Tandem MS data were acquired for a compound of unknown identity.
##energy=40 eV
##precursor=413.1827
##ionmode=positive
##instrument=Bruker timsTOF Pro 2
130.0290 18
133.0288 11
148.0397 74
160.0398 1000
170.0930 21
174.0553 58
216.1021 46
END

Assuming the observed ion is [M+H]+, M is 413.1827 - 1.0073 = 412.1754 Da.
Formula: C21H24N4O5, +1.8 ppm, RDBE 12 (one of 134 candidates at 10 ppm).
Product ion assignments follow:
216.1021 C13H14NO2+, loss of C8H11N3O3
174.0553 C10H8NO2+, loss of C11H17N3O3
160.0398 C9H6NO2+, loss of C12H19N3O3
148.0397 C8H6NO2+, loss of C13H19N3O3
The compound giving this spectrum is 8-[2-(1,3-dioxo-2,3-dihydro-1H-isoindol-2-yl)-4-methylpentanoyl]-1,3,8-triazaspiro[4.5]decane-2,4-dione, C21H24N4O5, SMILES O=C1NC(=O)C2(CCN(C(=O)C(CC(C)C)N3C(=O)c4ccccc4C3=O)CC2)N1.
Record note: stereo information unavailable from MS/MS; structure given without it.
